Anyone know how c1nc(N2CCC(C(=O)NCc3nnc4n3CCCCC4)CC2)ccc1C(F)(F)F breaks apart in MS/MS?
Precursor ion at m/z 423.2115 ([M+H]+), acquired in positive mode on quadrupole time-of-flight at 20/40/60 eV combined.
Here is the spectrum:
128.0309 = 2 = C6H4F2N+; 138.1032 = 8; 150.1030 = 32 = C8H12N3+; 167.1295 = 18 = C8H15N4+; 175.0481 = 29 = C7H6F3N2+; 201.0640 = 7 = C9H8F3N2+; 209.0886 = 4 = C11H11F2N2+; 217.0775 = 7 = C12H10FN2O+; 229.0952 = 14 = C11H12F3N2+; 239.0811 = 2 = C12H10F3N2+; 257.0904 = 13 = C12H12F3N2O+; 266.1108 = 16 = C13H14F2N3O+; 363.1938 = 7 = C20H23N6O+; 383.2000 = 4 = C20H24FN6O+; 403.2061 = 100 = C20H25F2N6O+; 423.2122 = 25 = C20H26F3N6O+
Ion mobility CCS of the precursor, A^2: 192.4
